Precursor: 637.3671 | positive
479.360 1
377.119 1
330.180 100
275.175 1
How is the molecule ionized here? [2M+Na]+. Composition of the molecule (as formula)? C16H25N3O3. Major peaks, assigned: 330.180 C16H25N3NaO3+. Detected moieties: amide; methoxy; tertiary amine; pyrrolidine. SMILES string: COC1CC(CN(C)C(=O)c2coc(CC3CC3)n2)N(C)C1. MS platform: Bruker timsTOF Pro 2. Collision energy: 20 eV. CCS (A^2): 251.7.
